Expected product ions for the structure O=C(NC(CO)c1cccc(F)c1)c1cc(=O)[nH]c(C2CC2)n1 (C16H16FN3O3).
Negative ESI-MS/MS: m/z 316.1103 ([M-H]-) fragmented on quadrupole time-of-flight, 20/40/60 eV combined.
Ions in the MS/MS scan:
66.0359;12
133.0410;3
135.0565;65
286.1001;100
298.0997;50
316.1105;87
